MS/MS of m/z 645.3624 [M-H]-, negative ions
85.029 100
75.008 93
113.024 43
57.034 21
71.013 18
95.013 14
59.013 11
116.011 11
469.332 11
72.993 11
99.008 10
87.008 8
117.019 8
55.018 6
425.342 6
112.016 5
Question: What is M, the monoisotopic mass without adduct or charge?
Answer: 646.3717
Question: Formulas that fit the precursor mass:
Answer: C29H59FN2O8S2 (0.0 ppm), C35H49F3N4O4 (-1.4 ppm), C33H49ClF2N8O (+1.7 ppm), C36H54O10 (-3.1 ppm); 212 CHNOPSFCl formulas within 5 ppm
Question: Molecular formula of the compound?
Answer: C36H54O10
Question: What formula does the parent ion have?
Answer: C36H53O10-
Question: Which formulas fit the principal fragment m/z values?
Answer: 113.024 C5H5O3-; 85.029 C4H5O2-; 75.008 C2H3O3-; 71.013 C3H3O2-; 57.034 C3H5O-
Question: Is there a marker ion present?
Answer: 113.024 = hexuronic-acid or hexose ring fragment, 59.013 = acetate or sugar cross-ring ion
Question: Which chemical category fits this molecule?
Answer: Lipids and lipid-like molecules > Prenol lipids
Question: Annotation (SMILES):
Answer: CC1(C(=O)O)CCC2(C)CCC3(C)C(=CC(=O)C4C5(C)CCC(OC6OC(C(=O)O)C(O)C(O)C6O)C(C)(C)C5CCC43C)C2C1
Question: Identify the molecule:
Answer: Monoglucuronylglycyrrhetinic acid
Question: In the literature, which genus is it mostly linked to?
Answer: Glycyrrhiza
Question: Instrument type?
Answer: Orbitrap ID-X
Question: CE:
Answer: NCE 60
